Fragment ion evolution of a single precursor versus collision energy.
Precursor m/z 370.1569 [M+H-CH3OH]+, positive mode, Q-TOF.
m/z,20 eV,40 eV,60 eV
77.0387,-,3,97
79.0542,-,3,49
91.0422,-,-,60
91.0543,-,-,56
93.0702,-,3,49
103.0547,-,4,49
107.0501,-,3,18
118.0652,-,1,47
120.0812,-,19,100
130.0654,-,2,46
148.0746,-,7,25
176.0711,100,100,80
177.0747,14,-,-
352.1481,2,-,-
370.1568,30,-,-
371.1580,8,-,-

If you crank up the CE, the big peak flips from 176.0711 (C10H10NO2+) to 120.0812 (C8H10N+).
{"formula": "C21H24FN3O4", "smiles": "C1CCC(=O)N1c1cc(NC(=O)c2[nH]c(C)c(C(=O)OC)c2CCC)ccc1F"}
